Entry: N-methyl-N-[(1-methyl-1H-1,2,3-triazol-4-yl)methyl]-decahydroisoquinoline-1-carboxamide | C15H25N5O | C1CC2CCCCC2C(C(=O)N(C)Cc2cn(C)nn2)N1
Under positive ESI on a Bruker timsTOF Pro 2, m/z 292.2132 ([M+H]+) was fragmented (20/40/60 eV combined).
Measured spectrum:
Mass  height  assignment
67.0548  30  C5H7+
109.1015  101  C8H13+
127.0981  51  C5H11N4+
138.1282  1000  C9H16N+
292.2136  145  C15H26N5O+
